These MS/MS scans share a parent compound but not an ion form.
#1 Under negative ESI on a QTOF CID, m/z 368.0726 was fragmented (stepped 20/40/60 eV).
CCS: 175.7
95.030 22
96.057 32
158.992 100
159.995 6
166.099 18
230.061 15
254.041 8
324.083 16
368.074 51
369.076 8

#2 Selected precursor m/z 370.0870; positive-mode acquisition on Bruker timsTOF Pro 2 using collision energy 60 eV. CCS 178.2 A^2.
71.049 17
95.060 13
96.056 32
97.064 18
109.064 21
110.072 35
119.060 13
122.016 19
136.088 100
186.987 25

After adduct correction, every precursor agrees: 369.0799 from 368.0726 as [M-H]-, 369.0797 from 370.0870 as [M+H]+.
Anyone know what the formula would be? C15H16FN3O5S. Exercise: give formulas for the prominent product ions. from the [M+H]+ precursor, 186.987 C7H4FO3S+; 119.060 C7H7N2+; 96.056 C4H6N3+; 95.060 C5H7N2+; 71.049 C4H7O+. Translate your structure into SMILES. Cc1c(NS(=O)(=O)c2cc(F)cc(C(=O)O)c2)cnn1C1CCOC1.
